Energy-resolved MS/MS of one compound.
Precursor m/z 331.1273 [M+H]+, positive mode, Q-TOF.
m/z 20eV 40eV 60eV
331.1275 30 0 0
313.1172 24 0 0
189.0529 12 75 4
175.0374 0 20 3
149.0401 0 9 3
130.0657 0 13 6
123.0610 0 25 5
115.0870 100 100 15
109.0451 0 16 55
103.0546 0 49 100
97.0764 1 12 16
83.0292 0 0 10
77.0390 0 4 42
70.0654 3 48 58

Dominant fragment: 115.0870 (C5H11N2O+) at low energy, 103.0546 (C8H7+) at high energy.
Question: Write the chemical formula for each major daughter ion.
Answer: 313.1172 C15H16F3N2O2+, 189.0529 C9H8F3O+, 175.0374 C8H6F3O+, 115.0870 C5H11N2O+, 103.0546 C8H7+, 97.0764 C5H9N2+, 77.0390 C6H5+, 70.0654 C4H8N+
Question: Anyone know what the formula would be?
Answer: C15H17F3N2O3
Question: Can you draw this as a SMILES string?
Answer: O=C(CCc1ccccc1OC(F)(F)F)NC1CCCNC1=O
